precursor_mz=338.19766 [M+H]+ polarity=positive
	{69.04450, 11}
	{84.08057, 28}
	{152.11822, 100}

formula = C19H23N5O
precursor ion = C19H24N5O+
fragments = 152.11822 C8H14N3+; 84.08057 C5H10N+; 69.04450 C3H5N2+
diagnostic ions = 84.08057 = tetrahydropyridinium (piperidine type)
groups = urea; benzene ring; indole; piperidine; imidazole
smiles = O=C(NCCc1c[nH]c2ccccc12)N1CCCCC1c1ncc[nH]1
name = 2-(1H-imidazol-2-yl)-N-[2-(1H-indol-3-yl)ethyl]piperidine-1-carboxamide
instrument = Orbitrap ID-X
collision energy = NCE 20%
